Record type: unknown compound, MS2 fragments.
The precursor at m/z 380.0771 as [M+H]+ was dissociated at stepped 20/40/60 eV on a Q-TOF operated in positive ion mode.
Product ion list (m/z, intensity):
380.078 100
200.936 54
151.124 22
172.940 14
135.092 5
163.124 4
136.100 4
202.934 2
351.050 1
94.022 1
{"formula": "C17H19BrFN3O", "smiles": "CC(C)c1nc2c(n1C)CCN(C(=O)c1ccc(Br)c(F)c1)C2"}
